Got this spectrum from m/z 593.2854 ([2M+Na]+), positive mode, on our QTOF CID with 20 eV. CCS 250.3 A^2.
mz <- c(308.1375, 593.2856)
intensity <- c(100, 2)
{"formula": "C16H19N3O2", "fragments": "308.1375 C16H19N3NaO2+"}
